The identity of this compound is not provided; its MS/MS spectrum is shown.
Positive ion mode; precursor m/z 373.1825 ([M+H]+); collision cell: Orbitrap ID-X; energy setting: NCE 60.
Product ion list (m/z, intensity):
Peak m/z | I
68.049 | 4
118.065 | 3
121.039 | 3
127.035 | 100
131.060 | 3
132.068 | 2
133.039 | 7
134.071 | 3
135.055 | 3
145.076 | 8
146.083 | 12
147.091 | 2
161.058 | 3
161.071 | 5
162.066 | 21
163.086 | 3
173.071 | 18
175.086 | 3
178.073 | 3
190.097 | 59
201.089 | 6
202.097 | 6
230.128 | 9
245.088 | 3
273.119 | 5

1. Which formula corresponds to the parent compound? C20H22F2N4O
2. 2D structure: O=C(NC1CC1)c1ccc(N2CCC(NCc3ccc(F)c(F)c3)C2)nc1
3. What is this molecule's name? N-CYCLOPROPYL-6-(3-{[(3,4-DIFLUOROPHENYL)METHYL]AMINO}PYRROLIDIN-1-YL)PYRIDINE-3-CARBOXAMIDE
